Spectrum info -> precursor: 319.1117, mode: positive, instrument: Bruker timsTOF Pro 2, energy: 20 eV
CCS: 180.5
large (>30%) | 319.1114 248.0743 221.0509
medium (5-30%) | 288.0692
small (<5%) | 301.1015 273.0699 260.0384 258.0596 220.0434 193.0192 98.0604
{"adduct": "[M+H]+", "neutral_mass": "318.1038", "formula": "C16H18N2O3S", "neutral_losses": "CH5N (methylamine) to 288.0692, C2H6O (ethanol) to 273.0699", "smiles": "s1c(C(=O)OCC)cc2cc(NC3CCN(C)C3=O)ccc12"}
